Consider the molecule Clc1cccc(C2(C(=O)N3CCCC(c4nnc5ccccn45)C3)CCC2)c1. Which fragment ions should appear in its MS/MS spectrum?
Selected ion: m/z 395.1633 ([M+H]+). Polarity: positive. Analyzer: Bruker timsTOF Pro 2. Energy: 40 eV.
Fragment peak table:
dominant [above 30% of base peak] at m/z 203.130 / 165.047 / 174.103.
intermediate [5-30%] at m/z 130.078 / 137.016 / 129.071 / 367.139 / 395.166 / 125.016.
minor [below 5%] at m/z 146.072 / 186.103 / 134.072 / 172.088 / 368.136.
